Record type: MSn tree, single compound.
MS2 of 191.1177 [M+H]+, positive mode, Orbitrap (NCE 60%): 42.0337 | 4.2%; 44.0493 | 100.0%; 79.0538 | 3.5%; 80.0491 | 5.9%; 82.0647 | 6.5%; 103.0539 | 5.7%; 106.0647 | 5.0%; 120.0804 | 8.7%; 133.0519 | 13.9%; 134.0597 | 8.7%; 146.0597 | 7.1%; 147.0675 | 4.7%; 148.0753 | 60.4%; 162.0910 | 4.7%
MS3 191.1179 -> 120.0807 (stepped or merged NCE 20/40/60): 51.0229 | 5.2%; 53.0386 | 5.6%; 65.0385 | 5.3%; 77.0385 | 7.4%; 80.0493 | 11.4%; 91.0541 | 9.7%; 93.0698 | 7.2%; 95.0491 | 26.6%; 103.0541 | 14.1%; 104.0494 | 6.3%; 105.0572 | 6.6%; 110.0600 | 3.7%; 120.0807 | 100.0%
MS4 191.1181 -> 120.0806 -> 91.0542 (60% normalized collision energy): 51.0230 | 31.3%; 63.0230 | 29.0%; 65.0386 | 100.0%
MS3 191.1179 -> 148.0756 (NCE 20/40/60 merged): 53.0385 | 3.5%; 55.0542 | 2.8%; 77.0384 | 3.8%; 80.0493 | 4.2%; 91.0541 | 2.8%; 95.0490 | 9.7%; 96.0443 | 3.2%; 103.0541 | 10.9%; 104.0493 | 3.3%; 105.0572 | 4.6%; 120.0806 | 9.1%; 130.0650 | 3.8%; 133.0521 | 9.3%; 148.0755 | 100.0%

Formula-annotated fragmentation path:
C11H15N2O+ -(C3H5NO)-> C8H10N+ -(CH3N)-> C7H7+
C11H15N2O+ -(C2H5N)-> C9H10NO+
formula	C11H14N2O
smiles	O=c1cccc2n1CC1CNCC2C1
name	Cytisine
